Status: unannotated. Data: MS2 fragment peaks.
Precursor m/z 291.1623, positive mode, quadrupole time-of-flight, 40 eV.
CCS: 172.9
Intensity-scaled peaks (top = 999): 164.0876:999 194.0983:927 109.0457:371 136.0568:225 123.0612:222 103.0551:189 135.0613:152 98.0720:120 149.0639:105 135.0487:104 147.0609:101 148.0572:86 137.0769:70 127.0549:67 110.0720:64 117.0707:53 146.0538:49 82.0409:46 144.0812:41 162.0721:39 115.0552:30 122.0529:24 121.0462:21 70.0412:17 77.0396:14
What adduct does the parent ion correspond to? [M+H]+
Anyone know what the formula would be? C15H19FN4O
Resolved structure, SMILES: CCn1nncc1CN1CCOC(c2cccc(F)c2)C1
